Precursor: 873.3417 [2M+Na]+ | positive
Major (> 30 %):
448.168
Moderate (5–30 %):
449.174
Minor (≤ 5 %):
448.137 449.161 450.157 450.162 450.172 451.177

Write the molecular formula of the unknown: C23H27N3O3S. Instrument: Bruker timsTOF Pro 2. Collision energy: 20 eV.
